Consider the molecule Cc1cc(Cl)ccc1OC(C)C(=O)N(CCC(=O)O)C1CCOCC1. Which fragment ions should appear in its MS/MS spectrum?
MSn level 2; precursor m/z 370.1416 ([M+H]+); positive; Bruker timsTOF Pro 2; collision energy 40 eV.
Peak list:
1) 83.0492=60 [C5H7O+]
2) 85.0651=85 [C5H9O+]
3) 88.0395=53 [C3H6NO2+]
4) 90.0553=50 [C3H8NO2+]
5) 98.0603=38 [C5H8NO+]
6) 105.0702=100 [C8H9+]
7) 114.0921=102 [C6H12NO+]
8) 116.0712=49 [C5H10NO2+]
9) 125.0155=180 [C7H6Cl+]
10) 126.0552=75 [C6H8NO2+]
11) 127.0631=81 [C6H9NO2+]
12) 128.0712=114 [C6H10NO2+]
13) 133.0660=40 [C9H9O+]
14) 134.0720=66
15) 141.0098=97 [C7H6ClO+]
16) 141.0468=122 [C8H10Cl+]
17) 169.0418=1000 [C9H10ClO+]
18) 172.0973=96 [C8H14NO3+]
19) 182.0818=39 [C9H12NO3+]
CCS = 249.6
